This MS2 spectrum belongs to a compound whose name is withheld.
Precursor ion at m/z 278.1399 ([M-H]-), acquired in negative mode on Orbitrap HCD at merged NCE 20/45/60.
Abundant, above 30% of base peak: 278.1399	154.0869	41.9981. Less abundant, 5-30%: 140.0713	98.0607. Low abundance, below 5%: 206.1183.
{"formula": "C15H21NO4", "smiles": "C12CCC(C(=O)NC3CC=CCC3C(=O)O)C(CO1)C2"}
